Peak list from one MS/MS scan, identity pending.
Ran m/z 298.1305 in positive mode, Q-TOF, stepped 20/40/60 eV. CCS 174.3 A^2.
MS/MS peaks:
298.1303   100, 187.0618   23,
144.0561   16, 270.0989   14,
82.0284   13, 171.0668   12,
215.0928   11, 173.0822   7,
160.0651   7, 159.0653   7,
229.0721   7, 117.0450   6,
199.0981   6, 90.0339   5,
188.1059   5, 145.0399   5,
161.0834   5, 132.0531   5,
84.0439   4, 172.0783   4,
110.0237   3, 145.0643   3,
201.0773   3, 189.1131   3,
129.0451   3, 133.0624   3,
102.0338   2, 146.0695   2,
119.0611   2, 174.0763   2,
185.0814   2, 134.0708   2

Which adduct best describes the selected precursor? [M+H]+. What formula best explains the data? C15H15N5O2. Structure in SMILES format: CCn1cnnc1-c1cccc(NC(=O)c2cc(C)no2)c1.
